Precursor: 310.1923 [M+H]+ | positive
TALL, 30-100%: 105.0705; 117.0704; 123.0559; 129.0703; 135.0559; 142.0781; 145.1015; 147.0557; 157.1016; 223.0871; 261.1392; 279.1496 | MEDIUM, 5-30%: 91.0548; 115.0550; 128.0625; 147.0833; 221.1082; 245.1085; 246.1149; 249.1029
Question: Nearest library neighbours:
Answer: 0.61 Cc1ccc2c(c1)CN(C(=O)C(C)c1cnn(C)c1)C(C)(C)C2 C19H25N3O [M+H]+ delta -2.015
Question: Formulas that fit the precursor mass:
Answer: C19H23N3O (+2.9 ppm), C9H24FN9S (-3.0 ppm), C13H25F2N3O3 (-4.4 ppm); 14 CHNOPSFCl formulas within 10 ppm
Question: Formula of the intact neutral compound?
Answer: C19H23N3O
Question: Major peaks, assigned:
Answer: 279.1496 C18H19N2O+, 157.1016 C12H13+, 142.0781 C11H10+, 129.0703 C10H9+, 117.0704 C9H9+
Question: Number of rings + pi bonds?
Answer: 10
Question: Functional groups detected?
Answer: amide; benzene ring; pyridine
Question: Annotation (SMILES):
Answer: CNC(=O)c1cccnc1N1CCc2ccccc2C(C)(C)C1
Question: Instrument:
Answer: Bruker timsTOF Pro 2
Question: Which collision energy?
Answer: 40 eV
Question: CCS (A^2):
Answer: 173.6
